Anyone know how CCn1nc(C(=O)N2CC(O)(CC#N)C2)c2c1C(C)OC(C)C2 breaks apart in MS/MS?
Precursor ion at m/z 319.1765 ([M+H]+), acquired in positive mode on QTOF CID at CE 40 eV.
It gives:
strong (>30%): 207.114 [C11H15N2O2+] 163.087 [C9H11N2O+]
medium (5-30%): 135.056 [C7H7N2O+]
weak (<5%): 179.082 [C9H11N2O2+]
CCS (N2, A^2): 177.0
